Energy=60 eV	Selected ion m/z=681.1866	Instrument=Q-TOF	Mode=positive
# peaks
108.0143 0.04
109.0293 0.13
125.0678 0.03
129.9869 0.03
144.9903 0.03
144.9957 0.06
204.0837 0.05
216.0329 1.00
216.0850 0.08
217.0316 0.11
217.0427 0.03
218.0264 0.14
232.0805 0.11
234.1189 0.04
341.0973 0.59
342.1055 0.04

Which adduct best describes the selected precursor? [2M+H]+
Which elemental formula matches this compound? C15H17FN2O4S
Fragment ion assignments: 216.0329 C8H10NO4S+, 144.9957 C5H5O3S+
What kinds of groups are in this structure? amide; sulfonamide; benzene ring; furan; aryl fluoride
Identify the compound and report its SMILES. c1(C(=O)Nc2ccc(F)c(C)c2)cc(S(=O)(=O)N(C)C)oc1C
Common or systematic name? 5-(dimethylsulfamoyl)-N-(4-fluoro-3-methylphenyl)-2-methylfuran-3-carboxamide
